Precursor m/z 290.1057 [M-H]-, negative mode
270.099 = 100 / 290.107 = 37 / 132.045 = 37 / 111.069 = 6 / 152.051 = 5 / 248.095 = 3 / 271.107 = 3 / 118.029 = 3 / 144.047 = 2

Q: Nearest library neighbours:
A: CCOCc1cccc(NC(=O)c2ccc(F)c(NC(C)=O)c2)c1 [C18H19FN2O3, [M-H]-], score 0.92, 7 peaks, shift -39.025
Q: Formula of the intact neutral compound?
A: C13H14FN5O2
Q: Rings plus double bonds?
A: 9
Q: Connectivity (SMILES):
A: CC(=O)Nc1cc(C(=O)Nc2nc(C)nn2C)ccc1F
Q: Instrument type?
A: Bruker timsTOF Pro 2
Q: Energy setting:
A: 20/40/60 eV combined
Q: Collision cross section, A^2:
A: 179.3
